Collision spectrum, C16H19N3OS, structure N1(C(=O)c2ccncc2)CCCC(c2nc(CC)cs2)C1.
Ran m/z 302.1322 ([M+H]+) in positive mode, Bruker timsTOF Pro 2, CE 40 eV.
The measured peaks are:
Low abundance, below 5%: 151.045 [C8H9NS+]	167.076 [C9H13NS+]	154.068 [C8H12NS+]	178.069 [C10H12NS+]	126.037 [C6H8NS+]	80.049 [C5H6N+]	168.083 [C9H14NS+]	114.037 [C5H8NS+]	302.133 [C16H20N3OS+]
Less abundant, 5-30%: 165.061 [C9H11NS+]	78.034 [C5H4N+]	164.053 [C9H10NS+]	182.081	140.053 [C7H10NS+]
Abundant, above 30% of base peak: 180.085 [C10H14NS+]	106.029 [C6H4NO+]
Ion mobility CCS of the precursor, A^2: 168.1
